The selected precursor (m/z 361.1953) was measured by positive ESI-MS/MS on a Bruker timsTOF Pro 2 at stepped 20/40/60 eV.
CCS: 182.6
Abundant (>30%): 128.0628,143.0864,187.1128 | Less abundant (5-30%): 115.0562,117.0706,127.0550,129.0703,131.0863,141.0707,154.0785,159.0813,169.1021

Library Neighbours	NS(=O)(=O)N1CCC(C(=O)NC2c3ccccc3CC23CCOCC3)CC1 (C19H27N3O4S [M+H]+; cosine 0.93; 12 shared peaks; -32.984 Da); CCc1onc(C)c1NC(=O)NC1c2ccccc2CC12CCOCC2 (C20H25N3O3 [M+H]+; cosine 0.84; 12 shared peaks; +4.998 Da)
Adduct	[M+H]+
Neutral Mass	360.1871
Formula	C20H28N2O2S
Fragments	187.1128 C13H15O+, 169.1021 C13H13+, 143.0864 C11H11+, 141.0707 C11H9+, 128.0628 C10H8+
Smiles	C1COCCC12Cc1ccccc1C2NC(=O)NCC1(SCC)CC1
